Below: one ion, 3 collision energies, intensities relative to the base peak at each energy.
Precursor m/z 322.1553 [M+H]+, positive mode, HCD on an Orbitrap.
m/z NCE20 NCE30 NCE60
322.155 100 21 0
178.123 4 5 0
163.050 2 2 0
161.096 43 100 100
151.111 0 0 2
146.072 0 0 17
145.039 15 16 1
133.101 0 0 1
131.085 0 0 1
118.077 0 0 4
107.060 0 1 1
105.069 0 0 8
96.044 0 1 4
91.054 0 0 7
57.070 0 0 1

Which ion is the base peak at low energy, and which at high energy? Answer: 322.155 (C19H20N3O2+) and 161.096 (C11H13O+), respectively.
{"fragments": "161.096 C11H13O+; 145.039 C8H5N2O+", "formula": "C19H19N3O2", "smiles": "CC(C)(C)c1ccc(C(=O)Nc2cc(-c3ccccn3)no2)cc1", "name": "4-TERT-BUTYL-N-[3-(PYRIDIN-2-YL)-1,2-OXAZOL-5-YL]BENZAMIDE"}
